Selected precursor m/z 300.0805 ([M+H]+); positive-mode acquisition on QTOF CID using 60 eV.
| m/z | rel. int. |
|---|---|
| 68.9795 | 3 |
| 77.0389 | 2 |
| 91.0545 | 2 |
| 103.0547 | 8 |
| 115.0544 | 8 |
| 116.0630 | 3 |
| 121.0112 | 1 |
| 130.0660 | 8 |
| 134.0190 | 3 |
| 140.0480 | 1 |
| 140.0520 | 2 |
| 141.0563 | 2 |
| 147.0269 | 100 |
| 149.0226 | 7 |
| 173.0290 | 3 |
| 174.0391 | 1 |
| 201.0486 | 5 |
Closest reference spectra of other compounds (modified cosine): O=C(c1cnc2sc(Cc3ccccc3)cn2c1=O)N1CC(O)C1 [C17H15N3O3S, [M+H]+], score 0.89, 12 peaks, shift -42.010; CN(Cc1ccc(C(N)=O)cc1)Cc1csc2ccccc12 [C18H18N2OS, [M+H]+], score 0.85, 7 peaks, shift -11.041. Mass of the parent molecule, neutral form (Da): 299.0728. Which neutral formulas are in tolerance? C13H7F2N7 (+0.4 ppm), C15H13N3O2S (+1.3 ppm), C12H11F2N3O4 (+4.9 ppm), C10H19FNO4PS (-8.1 ppm); 48 CHNOPSFCl formulas within 10 ppm. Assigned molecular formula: C15H13N3O2S. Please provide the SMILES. CNC(=O)c1cnc2sc(Cc3ccccc3)cn2c1=O.
